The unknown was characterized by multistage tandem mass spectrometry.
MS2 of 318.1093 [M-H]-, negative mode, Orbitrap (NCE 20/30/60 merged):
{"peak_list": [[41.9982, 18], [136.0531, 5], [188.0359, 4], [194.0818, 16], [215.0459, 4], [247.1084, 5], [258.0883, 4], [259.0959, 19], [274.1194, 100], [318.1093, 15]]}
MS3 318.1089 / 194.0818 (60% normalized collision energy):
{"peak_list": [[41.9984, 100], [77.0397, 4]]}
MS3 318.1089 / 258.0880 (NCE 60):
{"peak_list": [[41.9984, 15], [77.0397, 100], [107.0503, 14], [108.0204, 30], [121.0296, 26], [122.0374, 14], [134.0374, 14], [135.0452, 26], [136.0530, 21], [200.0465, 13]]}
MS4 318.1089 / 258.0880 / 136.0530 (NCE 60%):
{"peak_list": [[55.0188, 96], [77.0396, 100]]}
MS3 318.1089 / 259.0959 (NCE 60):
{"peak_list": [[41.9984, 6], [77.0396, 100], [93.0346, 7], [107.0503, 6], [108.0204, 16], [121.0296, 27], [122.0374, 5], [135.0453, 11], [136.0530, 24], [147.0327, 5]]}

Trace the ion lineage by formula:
C15H16N3O5-, minus C5H4N2O2 gives C10H12NO3-
C15H16N3O5-, minus C2H4O2 gives C13H12N3O3-, minus C5H4N3O gives C8H8O2-
C15H16N3O5-, minus C2H3O2 gives C13H13N3O3-
1. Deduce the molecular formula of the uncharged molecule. C15H17N3O5
2. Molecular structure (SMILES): COc1cc(C(=O)Nc2cnn(CC(=O)O)c2)cc(OC)c1C
3. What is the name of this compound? 2-[4-(3,5-dimethoxy-4-methylbenzamido)-1H-pyrazol-1-yl]acetic acid
